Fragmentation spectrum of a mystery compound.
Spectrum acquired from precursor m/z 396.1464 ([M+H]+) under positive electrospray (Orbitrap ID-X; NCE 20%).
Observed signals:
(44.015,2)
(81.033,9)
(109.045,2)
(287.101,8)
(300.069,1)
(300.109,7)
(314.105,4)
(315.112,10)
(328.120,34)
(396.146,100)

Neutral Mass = 395.1394
Fragments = 328.120 C16H15FN5O2+, 287.101 C13H13N5O3+, 81.033 C5H5O+
Formula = C20H18FN5O3
Groups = benzene ring; furan; imidazole; pyrimidine; aryl fluoride
Smiles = Cn1c(=O)n(Cc2ccccc2F)c(=O)c2c1nc1n2CCN1Cc1ccco1
